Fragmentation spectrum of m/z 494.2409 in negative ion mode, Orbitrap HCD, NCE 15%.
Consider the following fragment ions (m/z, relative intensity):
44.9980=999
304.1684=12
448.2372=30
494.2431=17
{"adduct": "[M+HCOO]-", "neutral_mass": "449.2427", "candidate_formulas": "C25H31N5O3 (0.0 ppm), C21H36FNO8 (+0.4 ppm), C22H35ClF3N3O (+1.4 ppm), C15H37F2N7O2S2 (+1.9 ppm), C15H38ClFN7O3P (-4.3 ppm); 48 CHNOPSFCl formulas within 5 ppm", "formula": "C25H31N5O3", "groups": "amide; tertiary amine; benzene ring; pyridine; piperidine; imidazole", "smiles": "Cc1ccc2nc(COc3ccccc3C(=O)NCCCN3CCCC(C(N)=O)C3)cn2c1"}
